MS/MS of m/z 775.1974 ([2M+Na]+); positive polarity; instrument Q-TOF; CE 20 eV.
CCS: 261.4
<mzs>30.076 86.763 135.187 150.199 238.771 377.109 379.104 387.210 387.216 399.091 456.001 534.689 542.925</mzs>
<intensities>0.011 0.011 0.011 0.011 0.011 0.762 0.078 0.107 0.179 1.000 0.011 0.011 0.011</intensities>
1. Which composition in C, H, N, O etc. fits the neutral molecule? C17H20N4O2S2
